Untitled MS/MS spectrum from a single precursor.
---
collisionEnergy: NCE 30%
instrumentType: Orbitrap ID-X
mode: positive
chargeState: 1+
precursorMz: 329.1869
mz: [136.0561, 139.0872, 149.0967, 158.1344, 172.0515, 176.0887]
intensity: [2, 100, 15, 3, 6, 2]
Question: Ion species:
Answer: [M+H]+
Question: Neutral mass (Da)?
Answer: 328.1787
Question: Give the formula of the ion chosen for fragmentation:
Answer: C19H25N2O3+
Question: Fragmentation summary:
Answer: 149.0967 C10H13O+, 139.0872 C7H11N2O+
Question: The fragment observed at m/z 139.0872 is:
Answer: C7H11N2O+
Question: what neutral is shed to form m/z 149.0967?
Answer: C9H12N2O2
Question: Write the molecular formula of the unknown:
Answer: C19H24N2O3
Question: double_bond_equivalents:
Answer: 9
Question: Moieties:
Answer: amide, methoxy, benzene ring, pyridine
Question: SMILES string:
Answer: CCC(CC(=O)Nc1c(C)ccn(C)c1=O)c1ccc(OC)cc1
